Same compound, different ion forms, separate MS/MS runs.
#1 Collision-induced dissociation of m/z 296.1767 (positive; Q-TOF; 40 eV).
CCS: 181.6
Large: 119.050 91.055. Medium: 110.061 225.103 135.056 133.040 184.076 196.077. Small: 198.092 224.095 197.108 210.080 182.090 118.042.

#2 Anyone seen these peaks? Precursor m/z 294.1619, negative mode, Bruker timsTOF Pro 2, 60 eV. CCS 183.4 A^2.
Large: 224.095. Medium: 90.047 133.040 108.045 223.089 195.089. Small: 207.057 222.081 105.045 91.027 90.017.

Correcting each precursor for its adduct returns 295.1694 from 296.1767 as [M+H]+, 295.1692 from 294.1619 as [M-H]-.
Molecular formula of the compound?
C18H21N3O
Product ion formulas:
from the [M-H]- precursor, 224.095 C14H12N2O-, 223.089 C14H11N2O-, 207.057 C13H7N2O-, 133.040 C7H5N2O-, 90.047 C7H6-
Tentative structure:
Cc1cc(NC(=O)c2cccc(CN3CCCC3)c2)ccn1
